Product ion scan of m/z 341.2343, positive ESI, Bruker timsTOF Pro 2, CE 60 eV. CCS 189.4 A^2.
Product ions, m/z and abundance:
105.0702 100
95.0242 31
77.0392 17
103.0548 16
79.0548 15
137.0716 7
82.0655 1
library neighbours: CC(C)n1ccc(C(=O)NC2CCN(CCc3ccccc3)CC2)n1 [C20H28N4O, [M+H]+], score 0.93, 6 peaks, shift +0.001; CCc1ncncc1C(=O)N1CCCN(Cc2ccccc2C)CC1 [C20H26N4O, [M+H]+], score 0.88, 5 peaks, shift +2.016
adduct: [M+H]+
candidate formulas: C20H28N4O (+2.1 ppm), C20H36S2 (+3.5 ppm), C13H25FN10 (+6.6 ppm); 20 CHNOPSFCl formulas within 10 ppm
formula: C20H28N4O
fragments: 137.0716 C7H9N2O+, 105.0702 C8H9+, 103.0548 C8H7+, 95.0242 C4H3N2O+, 79.0548 C6H7+, 77.0392 C6H5+
smiles: CCCn1cc(C(=O)NC2CCN(Cc3ccccc3C)CC2)cn1
